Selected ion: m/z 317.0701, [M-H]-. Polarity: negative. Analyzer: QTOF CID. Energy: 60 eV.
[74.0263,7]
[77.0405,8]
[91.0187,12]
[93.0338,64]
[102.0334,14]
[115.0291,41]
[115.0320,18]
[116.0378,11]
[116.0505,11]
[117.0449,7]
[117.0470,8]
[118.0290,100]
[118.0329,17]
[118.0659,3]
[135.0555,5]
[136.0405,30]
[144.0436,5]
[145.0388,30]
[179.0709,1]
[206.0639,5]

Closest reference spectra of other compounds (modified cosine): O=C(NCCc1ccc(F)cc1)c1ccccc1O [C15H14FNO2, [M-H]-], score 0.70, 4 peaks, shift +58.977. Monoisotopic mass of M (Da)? 318.0771. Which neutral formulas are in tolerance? C16H15ClN2O3 (+0.8 ppm), C15H15N2O4P (+1.4 ppm), C12H19ClF3O2P (+3.3 ppm), C12H19N2O4PS (-9.2 ppm); 76 CHNOPSFCl formulas within 10 ppm. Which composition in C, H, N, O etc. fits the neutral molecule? C16H15ClN2O3. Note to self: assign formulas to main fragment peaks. 145.0388 C8H5N2O-, 136.0405 C7H6NO2-, 118.0290 C7H4NO-, 102.0334 C7H4N-, 93.0338 C6H5O-. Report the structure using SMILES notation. NC(=O)c1ccccc1OCC(=O)NCc1cccc(Cl)c1.
